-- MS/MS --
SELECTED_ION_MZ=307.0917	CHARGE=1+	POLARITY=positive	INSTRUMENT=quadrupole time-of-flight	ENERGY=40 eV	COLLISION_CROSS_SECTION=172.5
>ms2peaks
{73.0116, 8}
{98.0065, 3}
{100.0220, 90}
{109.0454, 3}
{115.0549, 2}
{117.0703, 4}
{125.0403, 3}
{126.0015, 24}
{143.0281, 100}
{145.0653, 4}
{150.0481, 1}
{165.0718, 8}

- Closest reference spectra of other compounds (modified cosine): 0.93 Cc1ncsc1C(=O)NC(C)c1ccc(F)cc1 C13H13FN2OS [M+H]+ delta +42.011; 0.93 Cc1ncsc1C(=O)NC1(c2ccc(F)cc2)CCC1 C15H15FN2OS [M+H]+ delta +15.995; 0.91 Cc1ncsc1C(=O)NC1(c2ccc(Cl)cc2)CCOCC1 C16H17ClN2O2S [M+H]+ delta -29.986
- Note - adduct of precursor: [M+H]+
- Uncharged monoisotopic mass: 306.0838
- Formulas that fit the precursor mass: C15H12F6 (+0.3 ppm), C15H15FN2O2S (+1.9 ppm), C13H14F4N2S (+9.9 ppm); 62 CHNOPSFCl formulas within 10 ppm
- Predicted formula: C15H15FN2O2S
- Assign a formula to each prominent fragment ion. 165.0718 C10H10FO+, 145.0653 C10H9O+, 117.0703 C9H9+, 109.0454 C7H6F+, 100.0220 C4H6NS+
- Any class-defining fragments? 109.0454 = fluorobenzyl
- Which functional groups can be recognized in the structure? amide; benzene ring; thiazole; aryl fluoride
- SMILES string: Cc1ncsc1C(=O)NC1CCCOc2c(F)cccc21
